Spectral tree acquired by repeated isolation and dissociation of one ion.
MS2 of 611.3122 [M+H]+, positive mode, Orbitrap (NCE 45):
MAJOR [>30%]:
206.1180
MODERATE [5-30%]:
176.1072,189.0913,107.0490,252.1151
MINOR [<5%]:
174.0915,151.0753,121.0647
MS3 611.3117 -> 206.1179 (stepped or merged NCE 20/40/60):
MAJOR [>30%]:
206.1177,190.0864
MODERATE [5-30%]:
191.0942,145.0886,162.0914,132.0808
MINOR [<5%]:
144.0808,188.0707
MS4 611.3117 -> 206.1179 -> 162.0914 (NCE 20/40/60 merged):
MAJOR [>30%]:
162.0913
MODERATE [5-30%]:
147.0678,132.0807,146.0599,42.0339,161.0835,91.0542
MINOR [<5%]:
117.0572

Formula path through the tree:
C37H43N2O6+ -(C25H27NO4)-> C12H16NO2+ -(C2H4O)-> C10H12NO+
formula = C37H42N2O6
smiles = COc1cc2c(cc1OC)C(Cc1ccc(O)c(Oc3cc4c(cc3OC)CCN(C)C4Cc3ccc(O)cc3)c1)N(C)CC2
name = Liensinine
